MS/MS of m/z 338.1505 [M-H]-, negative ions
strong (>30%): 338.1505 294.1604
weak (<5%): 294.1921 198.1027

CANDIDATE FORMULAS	C16H25ClF3NO (+0.3 ppm), C7H21F4N9S (+0.3 ppm), C19H21N3O3 (-1.5 ppm), C13H22N7O2P (+1.5 ppm), C19H24ClF2N (+3.7 ppm); 24 CHNOPSFCl formulas within 5 ppm
FORMULA	C19H21N3O3
PRECURSOR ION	C19H20N3O3-
FRAGMENTS	294.1604 C18H20N3O-
NEUTRAL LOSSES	CO2 (carbon dioxide) to 294.1604
GROUPS	carboxylic acid, amide, benzene ring, pyridine
SMILES	C(=O)(Nc1cccc(CNc2cccc(C(=O)O)n2)c1)C1CCCC1
INSTRUMENT	Orbitrap ID-X
COLLISION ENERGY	NCE 20
